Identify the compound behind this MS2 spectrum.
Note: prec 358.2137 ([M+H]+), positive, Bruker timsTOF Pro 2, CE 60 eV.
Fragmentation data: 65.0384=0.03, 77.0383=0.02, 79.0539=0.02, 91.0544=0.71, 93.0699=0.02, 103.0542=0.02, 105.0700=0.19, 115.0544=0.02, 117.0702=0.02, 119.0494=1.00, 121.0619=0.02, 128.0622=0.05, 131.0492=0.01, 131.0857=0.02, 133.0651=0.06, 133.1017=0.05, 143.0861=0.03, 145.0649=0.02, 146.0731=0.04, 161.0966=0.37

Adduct [M+H]+ -> M = 358.2137 - 1.0073 = 357.2064 Da
formula_candidates=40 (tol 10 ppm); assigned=C20H27N3O3; error=+3.3 ppm; rdbe=9
MS2 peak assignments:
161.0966 C11H13O+, loss of C9H15N3O2
146.0731 C8H8N3+, loss of C12H20O3
143.0861 C11H11+, loss of C9H17N3O3
133.1017 C10H13+, loss of C10H15N3O3
133.0651 C9H9O+, loss of C11H19N3O2
128.0622 C10H8+, loss of C10H20N3O3
119.0494 C8H7O+, loss of C12H21N3O2
105.0700 C8H9+, loss of C12H19N3O3
91.0544 C7H7+, loss of C13H21N3O3; benzyl/tropylium
Possible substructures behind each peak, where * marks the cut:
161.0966 *Cc1cccc2c1OC(C)(C)C2
The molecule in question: 1-[(2,2-dimethyl-2,3-dihydro-1-benzofuran-7-yl)methyl]-3-[(3-methyl-1,2,4-oxadiazol-5-yl)methyl]piperidin-3-ol (C20H27N3O3), SMILES Cc1noc(CC2(O)CCCN(Cc3cccc4c3OC(C)(C)C4)C2)n1.
Isomeric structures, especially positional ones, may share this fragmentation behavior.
